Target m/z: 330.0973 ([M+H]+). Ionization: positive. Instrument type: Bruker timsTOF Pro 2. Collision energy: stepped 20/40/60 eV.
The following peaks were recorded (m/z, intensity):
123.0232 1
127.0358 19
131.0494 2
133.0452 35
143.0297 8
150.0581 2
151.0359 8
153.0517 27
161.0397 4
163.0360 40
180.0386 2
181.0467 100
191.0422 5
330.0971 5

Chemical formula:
C15H17F2NO3S
Contained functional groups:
amide, sulfone, benzene ring, aryl fluoride
Structure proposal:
CC1(NC(=O)C2CC2c2cccc(F)c2F)CCS(=O)(=O)C1
